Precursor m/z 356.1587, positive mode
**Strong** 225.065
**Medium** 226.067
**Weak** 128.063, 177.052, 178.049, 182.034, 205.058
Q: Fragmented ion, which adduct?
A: [M+H]+
Q: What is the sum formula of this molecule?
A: C17H20F3N3O2
Q: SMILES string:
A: n1c(C(F)(F)F)ccn1-c1ccc(CNCC2(O)CCOCC2)cc1
Q: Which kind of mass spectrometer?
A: Bruker timsTOF Pro 2
Q: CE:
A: 40 eV
Q: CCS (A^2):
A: 192.4
